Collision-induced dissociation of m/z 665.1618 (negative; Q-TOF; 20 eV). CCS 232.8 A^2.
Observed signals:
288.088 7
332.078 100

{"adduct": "[2M-H]-", "formula": "C14H17F2NO4S"}
